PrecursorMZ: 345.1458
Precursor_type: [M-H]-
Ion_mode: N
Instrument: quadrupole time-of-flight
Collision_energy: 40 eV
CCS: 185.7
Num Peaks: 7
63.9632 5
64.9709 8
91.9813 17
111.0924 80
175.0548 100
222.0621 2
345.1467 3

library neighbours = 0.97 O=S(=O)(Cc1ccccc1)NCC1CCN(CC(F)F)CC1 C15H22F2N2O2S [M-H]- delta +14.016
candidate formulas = C16H24F2N2O2S (+1.2 ppm), C19H23FN2OS (+4.5 ppm), C14H28ClFO6 (-8.0 ppm); 68 CHNOPSFCl formulas within 10 ppm
formula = C16H24F2N2O2S
fragments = 175.0548 C6H11N2O2S-, 111.0924 C6H11N2-, 91.9813 CH2NO2S-, 64.9709 HO2S-, 63.9632 O2S-
smiles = Cc1cccc(CS(=O)(=O)NCC2CCN(CC(F)F)CC2)c1
